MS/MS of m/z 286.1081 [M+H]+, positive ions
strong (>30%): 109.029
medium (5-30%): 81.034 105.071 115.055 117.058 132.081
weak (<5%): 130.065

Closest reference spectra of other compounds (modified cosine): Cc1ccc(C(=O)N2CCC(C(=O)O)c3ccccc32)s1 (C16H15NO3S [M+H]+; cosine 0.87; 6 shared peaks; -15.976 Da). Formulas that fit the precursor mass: C16H15NO4 (+2.5 ppm), C14H20FNS2 (-4.5 ppm), C14H12FN5O (-6.2 ppm), C11H15F4NO3 (+7.1 ppm); 31 CHNOPSFCl formulas within 10 ppm. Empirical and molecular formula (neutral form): C16H15NO4. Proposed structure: O=C(c1coc(C)c1)N1CCc2ccccc2C1C(=O)O. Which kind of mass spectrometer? Bruker timsTOF Pro 2. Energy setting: 60 eV. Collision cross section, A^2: 163.4.
